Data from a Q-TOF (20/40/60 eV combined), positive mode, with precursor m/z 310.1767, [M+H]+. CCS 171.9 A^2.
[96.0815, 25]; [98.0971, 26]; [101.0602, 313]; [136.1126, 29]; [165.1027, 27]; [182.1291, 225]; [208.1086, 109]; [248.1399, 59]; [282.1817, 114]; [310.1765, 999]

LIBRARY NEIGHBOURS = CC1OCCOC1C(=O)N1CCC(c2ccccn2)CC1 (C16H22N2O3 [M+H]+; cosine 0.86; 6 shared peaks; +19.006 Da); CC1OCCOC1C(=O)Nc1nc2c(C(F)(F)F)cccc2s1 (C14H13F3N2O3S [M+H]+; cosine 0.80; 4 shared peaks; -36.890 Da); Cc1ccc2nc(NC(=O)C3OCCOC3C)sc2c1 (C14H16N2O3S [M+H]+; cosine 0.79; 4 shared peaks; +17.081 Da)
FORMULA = C15H23N3O4
FRAGMENTS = 282.1817 C14H24N3O3+, 182.1291 C9H16N3O+, 101.0602 C5H9O2+
SMILES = Cc1noc(C2(C)CCN(C(=O)C3OCCOC3C)CC2)n1
